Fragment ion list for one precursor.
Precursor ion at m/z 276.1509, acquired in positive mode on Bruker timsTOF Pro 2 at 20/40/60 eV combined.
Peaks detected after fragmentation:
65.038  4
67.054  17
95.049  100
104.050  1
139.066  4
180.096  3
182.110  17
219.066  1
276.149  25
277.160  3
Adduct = [M+H-CH3OH]+
Fragments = 182.110 C9H13FN3+; 95.049 C6H7O+; 67.054 C5H7+
Formula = C16H22FN3O2
Rdbe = 7
Smiles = COC1(C(=O)N2CCN(c3ccc(F)cn3)CC2)CCCC1
